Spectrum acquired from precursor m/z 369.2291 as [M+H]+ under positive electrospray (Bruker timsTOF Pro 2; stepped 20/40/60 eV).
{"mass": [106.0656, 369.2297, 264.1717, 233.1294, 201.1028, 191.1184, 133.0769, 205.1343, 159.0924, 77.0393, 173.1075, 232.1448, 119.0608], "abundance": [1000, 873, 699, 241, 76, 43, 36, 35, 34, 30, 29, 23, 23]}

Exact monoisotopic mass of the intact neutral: 368.2212
Ion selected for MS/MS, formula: C21H29N4O2+
What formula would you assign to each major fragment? 264.1717 C14H22N3O2+; 233.1294 C13H17N2O2+; 205.1343 C12H17N2O+; 201.1028 C12H13N2O+; 191.1184 C11H15N2O+; 159.0924 C10H11N2+; 133.0769 C8H9N2+; 106.0656 C7H8N+
m/z 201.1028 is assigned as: C12H13N2O+
Loss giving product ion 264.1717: C7H7N
Anyone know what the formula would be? C21H28N4O2
Degrees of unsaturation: 10
Identify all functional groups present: amide, methoxy, pyridine, pyrazole
Connectivity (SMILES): COCCn1nccc1C12CCC(C1)C2C(=O)N(C)CCc1ccncc1
